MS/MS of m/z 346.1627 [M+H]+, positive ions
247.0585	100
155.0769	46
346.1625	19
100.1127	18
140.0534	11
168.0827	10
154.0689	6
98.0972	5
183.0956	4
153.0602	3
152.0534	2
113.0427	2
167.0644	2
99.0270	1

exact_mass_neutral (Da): 345.1545. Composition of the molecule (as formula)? C15H27N3O2S2. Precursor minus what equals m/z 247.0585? C6H13N. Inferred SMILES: CC1CCCCN1S(=O)(=O)NCCc1nc(C(C)(C)C)cs1. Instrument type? Bruker timsTOF Pro 2. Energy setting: 20/40/60 eV combined. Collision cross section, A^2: 180.0.
